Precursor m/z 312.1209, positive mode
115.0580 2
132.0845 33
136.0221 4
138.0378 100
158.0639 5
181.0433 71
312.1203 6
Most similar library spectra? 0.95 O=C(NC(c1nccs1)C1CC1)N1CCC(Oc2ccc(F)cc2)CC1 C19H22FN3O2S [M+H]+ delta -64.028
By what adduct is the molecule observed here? [M+H]+
Formula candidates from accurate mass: C14H21N3OS2 (+3.3 ppm), C11H17ClF3N5 (+3.7 ppm), C6H17F4N7OS (-4.9 ppm); 44 CHNOPSFCl formulas within 10 ppm
Molecular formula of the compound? C14H21N3OS2
Precursor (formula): C14H22N3OS2+
Assign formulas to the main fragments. 181.0433 C8H9N2OS+, 158.0639 C7H12NOS+, 138.0378 C7H8NS+, 136.0221 C7H6NS+, 132.0845 C6H14NS+
Best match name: N-[cyclopropyl(1,3-thiazol-2-yl)methyl]-2,3-dimethylthiomorpholine-4-carboxamide
Please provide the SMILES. CC1SCCN(C(=O)NC(c2nccs2)C2CC2)C1C
MS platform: Bruker timsTOF Pro 2
Energy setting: 20 eV
Collision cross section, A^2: 173.2
